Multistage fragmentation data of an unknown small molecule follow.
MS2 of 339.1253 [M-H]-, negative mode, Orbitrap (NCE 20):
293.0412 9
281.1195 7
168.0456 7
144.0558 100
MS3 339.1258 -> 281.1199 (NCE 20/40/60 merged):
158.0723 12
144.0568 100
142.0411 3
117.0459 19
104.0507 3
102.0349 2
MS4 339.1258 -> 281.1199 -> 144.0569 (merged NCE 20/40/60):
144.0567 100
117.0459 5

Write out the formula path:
C18H16FN4O2- -(C2H2O2)-> C16H14FN4- -(C8H8FN)-> C8H6N3-
{"formula": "C18H17FN4O2", "name": "2-(4-fluorophenoxy)-N-{2-[4-(pyridin-4-yl)-1H-pyrazol-1-yl]ethyl}acetamide", "smiles": "O=C(COc1ccc(F)cc1)NCCn1cc(-c2ccncc2)cn1"}
